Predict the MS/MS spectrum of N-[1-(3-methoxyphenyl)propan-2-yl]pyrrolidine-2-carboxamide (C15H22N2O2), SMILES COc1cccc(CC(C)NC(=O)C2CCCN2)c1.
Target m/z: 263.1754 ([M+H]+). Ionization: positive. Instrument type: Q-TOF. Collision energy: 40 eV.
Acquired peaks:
70.0660:39[C4H8N+] 91.0550:10[C7H7+] 121.0657:100[C8H9O+] 149.0972:18[C10H13O+]
Ion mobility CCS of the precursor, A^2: 159.3
